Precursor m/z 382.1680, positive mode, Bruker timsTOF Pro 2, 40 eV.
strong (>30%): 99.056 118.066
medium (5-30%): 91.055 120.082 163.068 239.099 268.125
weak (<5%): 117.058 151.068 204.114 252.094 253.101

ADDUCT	[M+H]+
FRAGMENTS	268.125 C16H15FN3+, 163.068 C9H8FN2+, 99.056 C4H7N2O+
FORMULA	C20H20FN5O2
RDBE	13
GROUPS	aniline nitrogen; urea; benzene ring; aryl fluoride
SMILES	Cc1cc(-c2noc(CNc3ccccc3CN3CCNC3=O)n2)ccc1F
NAME	1-{[2-({[3-(4-fluoro-3-methylphenyl)-1,2,4-oxadiazol-5-yl]methyl}amino)phenyl]methyl}imidazolidin-2-one
